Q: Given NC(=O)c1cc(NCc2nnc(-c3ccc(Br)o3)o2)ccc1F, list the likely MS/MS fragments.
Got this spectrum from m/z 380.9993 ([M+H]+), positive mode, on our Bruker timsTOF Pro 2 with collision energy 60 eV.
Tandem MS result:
[172.9235]=100
[170.9449]=14
[167.0621]=58 = C8H8FN2O+
[150.0356]=56 = C8H5FNO+
[149.0516]=29 = C8H6FN2+
[142.9499]=13
[124.0567]=42 = C7H7FN+
[122.0405]=56 = C7H5FN+
[116.9340]=23 = C3H2Br+
[110.0402]=13 = C6H5FN+
[97.0445]=10 = C6H6F+
[95.0292]=19 = C6H4F+
Collision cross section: 176.7
